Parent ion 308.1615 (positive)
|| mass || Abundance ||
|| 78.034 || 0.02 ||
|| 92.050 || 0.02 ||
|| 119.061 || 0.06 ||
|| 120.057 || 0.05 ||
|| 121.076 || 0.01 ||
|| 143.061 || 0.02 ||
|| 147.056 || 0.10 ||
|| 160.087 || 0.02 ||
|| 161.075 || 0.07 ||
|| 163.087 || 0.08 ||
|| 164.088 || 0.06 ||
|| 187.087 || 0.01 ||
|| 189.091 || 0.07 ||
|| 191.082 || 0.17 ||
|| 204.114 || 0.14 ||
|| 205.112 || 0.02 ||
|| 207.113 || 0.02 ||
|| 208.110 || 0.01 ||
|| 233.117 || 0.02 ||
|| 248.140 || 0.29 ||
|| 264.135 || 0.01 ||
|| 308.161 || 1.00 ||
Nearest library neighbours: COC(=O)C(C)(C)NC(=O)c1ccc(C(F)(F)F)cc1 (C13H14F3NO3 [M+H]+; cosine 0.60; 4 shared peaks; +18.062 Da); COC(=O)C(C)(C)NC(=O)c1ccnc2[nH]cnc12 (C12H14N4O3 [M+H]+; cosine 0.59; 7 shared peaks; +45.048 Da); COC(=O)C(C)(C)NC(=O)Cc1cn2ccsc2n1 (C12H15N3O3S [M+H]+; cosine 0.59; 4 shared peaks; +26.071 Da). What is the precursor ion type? [M+H]+. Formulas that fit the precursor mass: C12H22FN3O5 (-0.4 ppm), C15H21N3O4 (+3.3 ppm), C15H22ClN5 (-7.0 ppm), C10H21F4N3O3 (+7.6 ppm); 23 CHNOPSFCl formulas within 10 ppm. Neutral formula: C15H21N3O4. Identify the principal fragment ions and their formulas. 248.140 C13H18N3O2+; 204.114 C11H14N3O+; 191.082 C10H11N2O2+. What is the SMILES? COC(=O)C(C)(C)NC(=O)c1ccc(N2CCOCC2)nc1. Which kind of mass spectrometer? Bruker timsTOF Pro 2. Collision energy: 20/40/60 eV combined. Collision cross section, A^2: 180.0.
